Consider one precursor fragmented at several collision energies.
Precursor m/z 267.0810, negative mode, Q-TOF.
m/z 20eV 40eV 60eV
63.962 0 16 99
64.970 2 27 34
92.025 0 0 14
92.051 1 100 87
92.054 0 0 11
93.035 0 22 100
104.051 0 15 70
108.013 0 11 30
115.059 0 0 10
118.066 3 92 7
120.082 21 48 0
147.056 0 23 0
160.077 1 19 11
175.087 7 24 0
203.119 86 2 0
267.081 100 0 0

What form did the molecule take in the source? [M-H]-
What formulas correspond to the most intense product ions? 160.077 C10H10NO-, 120.082 C8H10N-, 118.066 C8H8N-, 108.013 C2H6NO2S-, 104.051 C7H6N-, 92.051 C6H6N-, 64.970 HO2S-, 63.962 O2S-
What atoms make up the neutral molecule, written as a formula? C12H16N2O3S
Q: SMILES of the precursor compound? CCNS(=O)(=O)c1ccc(C(=O)NC2CC2)cc1
